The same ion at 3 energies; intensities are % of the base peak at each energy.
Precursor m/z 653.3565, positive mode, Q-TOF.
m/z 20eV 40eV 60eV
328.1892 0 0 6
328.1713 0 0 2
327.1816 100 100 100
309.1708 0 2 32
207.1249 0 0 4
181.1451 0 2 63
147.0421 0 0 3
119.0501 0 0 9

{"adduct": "[2M+H]+", "fragments": "327.1816 C18H23N4O2+, 309.1708 C18H21N4O+, 181.1451 C9H17N4+", "formula": "C18H22N4O2", "name": "1-(2,3-dihydro-1-benzofuran-2-carbonyl)-4-(4-ethyl-4H-1,2,4-triazol-3-yl)piperidine", "smiles": "C1CN(C(=O)C2Cc3ccccc3O2)CCC1c1nncn1CC"}
